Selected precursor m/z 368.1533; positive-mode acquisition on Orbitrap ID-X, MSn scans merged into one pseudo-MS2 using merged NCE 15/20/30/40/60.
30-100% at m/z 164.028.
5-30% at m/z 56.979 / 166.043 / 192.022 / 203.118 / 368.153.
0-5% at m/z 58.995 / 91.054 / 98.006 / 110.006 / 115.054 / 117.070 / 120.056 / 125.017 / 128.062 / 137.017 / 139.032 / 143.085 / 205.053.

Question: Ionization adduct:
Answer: [M+H]+
Question: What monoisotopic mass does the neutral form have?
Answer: 367.1467
Question: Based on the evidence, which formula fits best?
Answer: C19H21N5OS
Question: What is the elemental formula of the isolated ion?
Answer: C19H22N5OS+
Question: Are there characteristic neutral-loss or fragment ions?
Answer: 91.054 = benzyl/tropylium
Question: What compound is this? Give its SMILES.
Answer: Cn1cc(-c2ncc(C(=O)N3CC(CN)C(c4ccccc4)C3)s2)cn1
